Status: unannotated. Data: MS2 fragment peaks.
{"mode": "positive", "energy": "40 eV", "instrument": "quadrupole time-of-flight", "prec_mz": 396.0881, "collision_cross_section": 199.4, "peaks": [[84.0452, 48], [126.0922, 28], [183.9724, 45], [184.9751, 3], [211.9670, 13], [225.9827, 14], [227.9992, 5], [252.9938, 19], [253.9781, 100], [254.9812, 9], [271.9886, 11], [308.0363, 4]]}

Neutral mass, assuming [M+H]+: 396.0881 - 1.0073 = 395.0808 Da.
There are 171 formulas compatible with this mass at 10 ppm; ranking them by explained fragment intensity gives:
C10H19F2N3O9S -0.5 ppm, 100%
C12H16F2N5O6P +0.5 ppm, 100%
C18H19Cl2N3O3 +1.2 ppm, 97%
Both C18H19Cl2N3O3 and C10H19F2N3O9S annotate the same product ions, yet the formula is C18H19Cl2N3O3 (+1.2 ppm, RDBE 10).
Fragments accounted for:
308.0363 C14H12Cl2N3O+, loss of C4H8O2
253.9781 C11H6Cl2NO2+, loss of C7H14N2O
252.9938 C11H7Cl2N2O+, loss of C7H13NO2
227.9992 C10H8Cl2NO+, loss of C8H12N2O2
225.9827 C10H6Cl2NO+, loss of C8H14N2O2
211.9670 C9H4Cl2NO+, loss of C9H16N2O2
183.9724 C8H4Cl2N+, loss of C10H16N2O3
126.0922 C7H12NO+, loss of C11H8Cl2N2O2
84.0452 C4H6NO+, loss of C14H14Cl2N2O2
Matched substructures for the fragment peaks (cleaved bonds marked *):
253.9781 *C(=O)c1nc(-c2ccc(Cl)c(Cl)c2)oc1C
227.9992 *c1nc(-c2ccc(Cl)c(Cl)c2)oc1C
225.9827 *c1nc(-c2ccc(Cl)c(Cl)c2)oc1C
211.9670 *c1nc(-c2ccc(Cl)c(Cl)c2)oc1*
What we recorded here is 2-(3,4-dichlorophenyl)-5-methyl-N-[2-oxo-1-(propan-2-yl)pyrrolidin-3-yl]-1,3-oxazole-4-carboxamide, with formula C18H19Cl2N3O3 and SMILES c1cc(Cl)c(Cl)cc1-c1nc(C(=O)NC2CCN(C(C)C)C2=O)c(C)o1.
Alternative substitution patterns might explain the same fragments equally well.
